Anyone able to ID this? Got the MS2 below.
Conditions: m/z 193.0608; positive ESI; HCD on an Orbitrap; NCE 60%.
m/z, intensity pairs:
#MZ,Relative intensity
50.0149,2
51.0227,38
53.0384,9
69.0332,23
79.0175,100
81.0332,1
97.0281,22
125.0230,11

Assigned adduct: [M+H]+. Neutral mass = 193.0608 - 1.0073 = 192.0535 Da.
Neutral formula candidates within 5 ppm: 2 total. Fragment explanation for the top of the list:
C9H8N2O3 +0.2 ppm, 100%
C7H10F2N2S +1.3 ppm, 29%
Assigning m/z 79.0175 as C5H3O+ works for C9H8N2O3; the same peak has no subformula in C7H10F2N2S.
Selected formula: C9H8N2O3 (error +0.2 ppm, RDBE 7).
Candidate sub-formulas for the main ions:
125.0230 C6H5O3+, loss of C3H4N2
97.0281 C5H5O2+, loss of C4H4N2O
79.0175 C5H3O+, loss of C4H6N2O2
69.0332 C4H5O+, loss of C5H4N2O2
53.0384 C4H5+, loss of C5H4N2O3
51.0227 C4H3+, loss of C5H6N2O3
Here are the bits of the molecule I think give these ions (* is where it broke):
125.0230 *Cc1ccc(C(=O)O)o1
97.0281 *C(=O)c1ccc(*)o1
79.0175 *Cc1ccc(*)o1
69.0332 *c1ccc(*)o1
Final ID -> O=C(O)c1ccc(Cn2cccn2)o1 | C9H8N2O3
